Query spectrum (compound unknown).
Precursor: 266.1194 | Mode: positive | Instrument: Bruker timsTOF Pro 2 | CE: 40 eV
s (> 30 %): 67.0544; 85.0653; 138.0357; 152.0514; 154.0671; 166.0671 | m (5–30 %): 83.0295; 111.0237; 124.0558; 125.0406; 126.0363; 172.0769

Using [M+H]+, the arithmetic 266.1194 - 1.0073 gives 265.1121 Da for M.
formula_candidates=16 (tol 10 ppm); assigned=C14H16FNO3; error=+2.6 ppm; rdbe=7
Annotated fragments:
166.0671 C9H9FNO+, loss of C5H8O2
154.0671 C8H9FNO+, loss of C6H8O2
152.0514 C8H7FNO+, loss of C6H10O2
138.0357 C7H5FNO+, loss of C7H12O2
125.0406 C7H6FO+, loss of C7H11NO2
124.0558 C7H7FN+, loss of C7H10O3
85.0653 C5H9O+, loss of C9H8FNO2
83.0295 C5H4F+, loss of C9H13NO3
67.0544 C5H7+, loss of C9H10FNO3
It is 5-fluoro-4-(oxane-3-carbonyl)-3,4-dihydro-2H-1,4-benzoxazine, C14H16FNO3; SMILES string C1COCC(C(=O)N2CCOc3cccc(F)c32)C1.
